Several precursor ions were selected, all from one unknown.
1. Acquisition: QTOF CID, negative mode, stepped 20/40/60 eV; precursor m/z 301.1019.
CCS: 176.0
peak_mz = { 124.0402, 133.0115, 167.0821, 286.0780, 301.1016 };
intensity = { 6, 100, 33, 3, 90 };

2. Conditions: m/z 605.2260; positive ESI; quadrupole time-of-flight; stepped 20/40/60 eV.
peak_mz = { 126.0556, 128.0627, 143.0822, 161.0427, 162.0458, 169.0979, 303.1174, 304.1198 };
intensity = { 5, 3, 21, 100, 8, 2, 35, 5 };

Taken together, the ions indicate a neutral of 302.1092 from 301.1019 as [M-H]-, 302.1094 from 605.2260 as [2M+H]+.
Which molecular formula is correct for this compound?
C16H18N2O2S
Which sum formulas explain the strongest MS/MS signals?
from the [M-H]- precursor, 286.0780 C15H14N2O2S-; 167.0821 C8H11N2O2-; 133.0115 C8H5S-; 124.0402 C6H6NO2-
Write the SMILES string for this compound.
c1ccc2sc(C(C)NC(=O)C3CCNC(=O)C3)cc2c1
